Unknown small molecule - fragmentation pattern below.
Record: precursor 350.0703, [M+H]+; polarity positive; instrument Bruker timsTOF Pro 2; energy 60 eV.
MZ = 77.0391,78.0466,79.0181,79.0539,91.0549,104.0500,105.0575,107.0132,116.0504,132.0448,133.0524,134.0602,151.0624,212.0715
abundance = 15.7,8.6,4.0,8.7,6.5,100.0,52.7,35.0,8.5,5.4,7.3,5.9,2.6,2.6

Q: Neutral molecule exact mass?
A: 349.0620
Q: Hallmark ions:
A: 77.0391 = phenyl
Q: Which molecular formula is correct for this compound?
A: C16H15NO6S
Q: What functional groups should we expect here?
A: carboxylic acid; aniline nitrogen; sulfonamide; benzene ring
Q: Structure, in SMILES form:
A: CN(c1ccccc1C(=O)O)S(=O)(=O)c1cccc2c1OCCO2
